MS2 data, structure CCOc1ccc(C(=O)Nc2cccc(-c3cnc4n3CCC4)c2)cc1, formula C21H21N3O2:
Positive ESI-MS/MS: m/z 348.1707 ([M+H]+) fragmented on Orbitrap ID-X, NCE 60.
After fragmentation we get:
30-100%	121.0280	199.1101
5-30%	149.0593	200.1180	320.1395	348.1706
0-5%	172.0993	226.0975
